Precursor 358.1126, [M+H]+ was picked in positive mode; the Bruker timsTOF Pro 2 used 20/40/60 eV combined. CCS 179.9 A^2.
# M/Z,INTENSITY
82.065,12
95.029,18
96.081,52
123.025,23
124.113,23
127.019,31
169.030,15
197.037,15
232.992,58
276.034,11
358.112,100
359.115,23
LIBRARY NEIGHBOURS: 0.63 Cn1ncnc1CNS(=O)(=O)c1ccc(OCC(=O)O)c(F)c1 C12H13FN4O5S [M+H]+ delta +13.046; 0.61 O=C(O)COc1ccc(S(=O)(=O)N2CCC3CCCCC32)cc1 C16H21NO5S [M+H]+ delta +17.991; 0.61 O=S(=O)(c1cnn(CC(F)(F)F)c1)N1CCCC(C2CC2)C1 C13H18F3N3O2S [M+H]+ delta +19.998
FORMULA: C16H20FNO5S
SMILES: O=C(O)COc1ccc(S(=O)(=O)N2CCCC(C3CC3)C2)cc1F
